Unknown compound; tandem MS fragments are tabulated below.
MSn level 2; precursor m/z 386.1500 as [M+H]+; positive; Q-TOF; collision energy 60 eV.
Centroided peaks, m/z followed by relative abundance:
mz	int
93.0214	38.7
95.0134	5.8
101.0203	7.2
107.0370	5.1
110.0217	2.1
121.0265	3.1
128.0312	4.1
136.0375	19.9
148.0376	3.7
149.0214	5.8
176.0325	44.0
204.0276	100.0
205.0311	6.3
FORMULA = C18H19F4N3O2
GROUPS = amide, tertiary amine, benzene ring, pyridine, trifluoromethyl, aryl fluoride
SMILES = CN(C)C(CNC(=O)c1ccc(OCC(F)(F)F)nc1)c1cccc(F)c1
